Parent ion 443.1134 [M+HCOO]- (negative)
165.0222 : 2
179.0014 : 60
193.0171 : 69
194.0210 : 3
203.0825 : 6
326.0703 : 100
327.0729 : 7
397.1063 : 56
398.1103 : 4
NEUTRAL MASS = 398.1146
FORMULA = C20H19ClN4O3
FRAGMENTS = 326.0703 C17H13ClN3O2-, 193.0171 C9H6ClN2O-, 179.0014 C8H4ClN2O-
NAME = 3-[N-benzyl-2-(7-chloro-4-oxo-3,4-dihydroquinazolin-3-yl)acetamido]propanamide
SMILES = n1cn(CC(=O)N(CCC(N)=O)Cc2ccccc2)c(=O)c2ccc(Cl)cc12
INSTRUMENT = Bruker timsTOF Pro 2
COLLISION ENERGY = stepped 20/40/60 eV
CCS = 207.0
